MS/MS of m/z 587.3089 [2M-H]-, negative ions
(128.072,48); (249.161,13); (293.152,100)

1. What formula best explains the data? C15H22N2O4
2. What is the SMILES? Cc1noc(C)c1C(C)CC(=O)N1CCCC(C(=O)O)C1
3. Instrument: Bruker timsTOF Pro 2
4. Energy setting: 40 eV
5. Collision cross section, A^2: 239.9
